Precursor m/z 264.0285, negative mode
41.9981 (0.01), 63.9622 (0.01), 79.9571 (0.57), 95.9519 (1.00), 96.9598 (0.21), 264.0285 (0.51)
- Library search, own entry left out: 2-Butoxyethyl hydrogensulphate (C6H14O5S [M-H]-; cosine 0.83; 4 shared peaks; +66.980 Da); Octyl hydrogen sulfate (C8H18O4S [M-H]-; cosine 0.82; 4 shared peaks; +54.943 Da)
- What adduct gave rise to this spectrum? [M-H]-
- Formula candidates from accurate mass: C8H4FN7O3 (-0.7 ppm), C9H16NO2PS2 (-0.9 ppm), C9H12ClNO6 (+1.7 ppm), C7H11N3O6S (-4.1 ppm); 19 CHNOPSFCl formulas within 5 ppm
- Molecular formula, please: C7H11N3O6S
- Which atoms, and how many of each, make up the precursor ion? C7H10N3O6S-
- Key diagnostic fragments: 96.9598 = hydrogen sulfate, 79.9571 = SO3 radical anion
- Compound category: Carboxylic acids and derivatives / Amino acids, peptides, and analogues
- Which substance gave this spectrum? Avibactam
- 2D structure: C12CCC(C(N)=O)N(C1)C(=O)N2OS(=O)(=O)O
- Instrument: Orbitrap ID-X, MSn scans merged into one pseudo-MS2
- Collision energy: NCE 20/40/45/60 merged
